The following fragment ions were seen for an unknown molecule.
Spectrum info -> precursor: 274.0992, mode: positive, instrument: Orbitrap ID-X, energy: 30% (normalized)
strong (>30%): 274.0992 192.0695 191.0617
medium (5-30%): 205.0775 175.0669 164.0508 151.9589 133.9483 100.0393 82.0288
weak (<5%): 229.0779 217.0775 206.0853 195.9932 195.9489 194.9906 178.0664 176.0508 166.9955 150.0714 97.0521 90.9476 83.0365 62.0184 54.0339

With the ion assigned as [M+H]+, the free molecule has mass 274.0992 - 1.0073 = 273.0919.
Got 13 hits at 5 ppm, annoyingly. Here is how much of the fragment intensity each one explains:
C6H14ClF2N7O +1.0 ppm, 23%
C8H20ClN3O3S +2.0 ppm, 84%
C14H12FN3O2 +2.1 ppm, 91%
C11H13F2N3O3 -2.1 ppm, 48%
C7H20N3O4PS +2.6 ppm, 78%
C14H12FN3O2 was retained as the molecular formula: +2.1 ppm, RDBE 10, best fragment agreement.
With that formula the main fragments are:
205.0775 C11H10FN2O+, loss of C3H3NO
192.0695 C10H9FN2O+, loss of C4H4NO
191.0617 C10H8FN2O+, loss of C4H5NO
164.0508 C9H7FNO+, loss of C5H6N2O
82.0288 C4H4NO+, loss of C10H9FN2O
Formula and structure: C14H12FN3O2; Cn1nccc1-c1ccc(F)cc1OCc1ccon1
